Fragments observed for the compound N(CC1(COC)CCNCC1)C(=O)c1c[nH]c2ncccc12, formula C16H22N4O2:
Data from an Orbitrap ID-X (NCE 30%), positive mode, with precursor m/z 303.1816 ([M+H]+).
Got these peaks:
110.0964:5;127.1230:15
142.1227:92;145.0397:88
159.1492:74;185.1284:3
271.1558:100;303.1821:19
